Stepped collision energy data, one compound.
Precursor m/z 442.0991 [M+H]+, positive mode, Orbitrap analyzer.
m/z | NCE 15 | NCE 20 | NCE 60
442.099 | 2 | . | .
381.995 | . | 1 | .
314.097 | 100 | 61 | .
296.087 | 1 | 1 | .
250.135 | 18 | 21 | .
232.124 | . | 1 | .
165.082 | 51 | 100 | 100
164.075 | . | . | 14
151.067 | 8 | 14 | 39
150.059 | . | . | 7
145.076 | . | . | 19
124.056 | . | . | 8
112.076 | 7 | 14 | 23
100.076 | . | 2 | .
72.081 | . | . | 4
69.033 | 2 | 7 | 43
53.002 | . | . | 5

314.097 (C13H17FN3O3S+) dominates at low energy and 165.082 (C9H10FN2+) at high energy.
1. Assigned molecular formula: C19H21ClFN3O4S
2. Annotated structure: CN1c2ccc(F)cc2N(CCNC(=O)C(C)(C)Oc2ccc(Cl)cc2)S1(=O)=O
